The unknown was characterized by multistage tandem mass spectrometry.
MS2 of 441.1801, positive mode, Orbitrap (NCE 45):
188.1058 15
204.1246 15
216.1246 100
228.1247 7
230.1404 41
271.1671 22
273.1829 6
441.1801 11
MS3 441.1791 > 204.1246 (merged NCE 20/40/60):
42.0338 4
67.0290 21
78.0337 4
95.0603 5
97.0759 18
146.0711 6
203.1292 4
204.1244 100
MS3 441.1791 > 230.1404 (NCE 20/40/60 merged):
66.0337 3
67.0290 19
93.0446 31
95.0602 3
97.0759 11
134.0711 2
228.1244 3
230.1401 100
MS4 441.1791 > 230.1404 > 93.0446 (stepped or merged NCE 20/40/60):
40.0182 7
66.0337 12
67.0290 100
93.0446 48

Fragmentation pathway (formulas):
C22H26ClN6O2+ -(C12H12ClNO2)-> C10H14N5+
C22H26ClN6O2+ -(C10H10ClNO2)-> C12H16N5+ -(C7H11N3)-> C5H5N2+
1. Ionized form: [M+H]+
2. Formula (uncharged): C22H25ClN6O2
3. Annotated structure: Cc1cc(C)n(-c2cc(N3CCN(C(=O)COc4ccc(Cl)cc4)CC3)nc(C)n2)n1
